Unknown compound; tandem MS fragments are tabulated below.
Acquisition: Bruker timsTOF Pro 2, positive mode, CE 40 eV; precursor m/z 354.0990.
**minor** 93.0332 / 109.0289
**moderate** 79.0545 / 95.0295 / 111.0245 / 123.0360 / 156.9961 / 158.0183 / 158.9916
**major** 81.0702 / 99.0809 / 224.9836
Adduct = [M+H]+
Formula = C14H18F3NO4S
Rdbe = 5
Smiles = c1(OC(F)(F)F)ccccc1S(=O)(=O)N(C)CC1CCOCC1
Name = N-methyl-N-[(oxan-4-yl)methyl]-2-(trifluoromethoxy)benzene-1-sulfonamide
